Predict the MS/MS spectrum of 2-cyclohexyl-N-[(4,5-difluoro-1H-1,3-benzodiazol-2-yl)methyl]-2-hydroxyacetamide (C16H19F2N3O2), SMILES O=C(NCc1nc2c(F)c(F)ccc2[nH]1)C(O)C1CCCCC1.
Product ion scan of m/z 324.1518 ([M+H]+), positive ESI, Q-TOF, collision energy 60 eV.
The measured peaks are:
167.043/100% <C8H5F2N2+>, 140.032/16%,
95.086/11% <C7H11+>, 147.036/11%,
155.042/5% <C7H5F2N2+>, 67.055/5% <C5H7+>,
120.025/3%, 113.021/3%
CCS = 177.6
